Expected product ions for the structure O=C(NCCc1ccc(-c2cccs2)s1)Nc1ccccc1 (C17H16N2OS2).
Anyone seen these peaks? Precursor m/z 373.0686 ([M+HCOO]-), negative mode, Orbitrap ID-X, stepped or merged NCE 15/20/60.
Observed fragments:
41.998 19 CNO-
44.998 100
92.050 17 C6H6N-
135.056 28 C7H7N2O-
327.063 17 C17H15N2OS2-
